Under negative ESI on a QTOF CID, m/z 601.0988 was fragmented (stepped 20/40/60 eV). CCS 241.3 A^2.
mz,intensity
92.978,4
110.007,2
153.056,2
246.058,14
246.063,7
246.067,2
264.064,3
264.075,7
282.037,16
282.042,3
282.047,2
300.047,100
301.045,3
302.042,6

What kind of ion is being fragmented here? [2M-H]-. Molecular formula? C13H16ClNO3S. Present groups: carboxylic acid; amide; thiophene; aryl chloride. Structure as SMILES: O=C(O)C1CCC(C(=O)NCc2ccc(Cl)s2)CC1.
